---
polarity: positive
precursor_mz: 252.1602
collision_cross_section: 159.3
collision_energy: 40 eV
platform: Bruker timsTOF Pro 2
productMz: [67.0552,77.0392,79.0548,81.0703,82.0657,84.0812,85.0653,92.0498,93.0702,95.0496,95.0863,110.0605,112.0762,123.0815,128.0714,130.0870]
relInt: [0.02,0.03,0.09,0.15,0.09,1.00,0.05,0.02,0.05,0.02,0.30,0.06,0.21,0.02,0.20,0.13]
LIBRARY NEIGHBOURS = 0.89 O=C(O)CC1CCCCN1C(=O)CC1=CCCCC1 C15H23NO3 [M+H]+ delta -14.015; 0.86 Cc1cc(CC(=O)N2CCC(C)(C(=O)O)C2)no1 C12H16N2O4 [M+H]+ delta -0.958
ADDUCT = [M+H]+
CANDIDATE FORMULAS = C7H21N7OS (+0.4 ppm), C14H21NO3 (+3.1 ppm), C12H23F2NS (+4.0 ppm); 8 CHNOPSFCl formulas within 10 ppm
FORMULA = C14H21NO3
RDBE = 5
SMILES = CC1(C(=O)O)CCN(C(=O)CC2=CCCCC2)C1
